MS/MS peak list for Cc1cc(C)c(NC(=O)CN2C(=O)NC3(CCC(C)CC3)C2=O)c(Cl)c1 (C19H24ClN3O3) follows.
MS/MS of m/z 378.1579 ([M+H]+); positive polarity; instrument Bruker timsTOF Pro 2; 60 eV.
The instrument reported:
67.0542:11 | 79.0545:10 | 85.0395:8 | 93.0696:11 | 95.0856:100
107.0856:20 | 110.0967:16 | 124.1125:69 | 138.0916:19 | 167.1184:49
